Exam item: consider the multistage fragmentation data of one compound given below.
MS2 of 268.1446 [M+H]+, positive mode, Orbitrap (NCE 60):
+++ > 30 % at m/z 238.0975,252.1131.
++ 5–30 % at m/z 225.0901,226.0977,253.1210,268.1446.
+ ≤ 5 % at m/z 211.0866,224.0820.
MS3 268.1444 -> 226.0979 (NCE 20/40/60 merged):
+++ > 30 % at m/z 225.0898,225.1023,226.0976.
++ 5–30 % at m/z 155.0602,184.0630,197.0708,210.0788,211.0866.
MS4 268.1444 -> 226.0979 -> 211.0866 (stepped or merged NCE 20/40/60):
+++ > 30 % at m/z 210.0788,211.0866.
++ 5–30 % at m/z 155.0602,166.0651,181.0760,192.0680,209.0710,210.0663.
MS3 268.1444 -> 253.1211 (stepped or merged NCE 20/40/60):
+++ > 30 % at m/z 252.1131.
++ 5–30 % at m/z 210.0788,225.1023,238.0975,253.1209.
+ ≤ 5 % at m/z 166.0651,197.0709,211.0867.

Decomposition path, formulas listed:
C16H18N3O+ -(C3H6)-> C13H12N3O+ -(HN)-> C13H11N2O+
C16H18N3O+ -(CH3)-> C15H15N3O+
Molecular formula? C16H17N3O. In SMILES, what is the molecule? CC(C)c1cc(-c2cncn2C)c2cccc(O)c2n1.
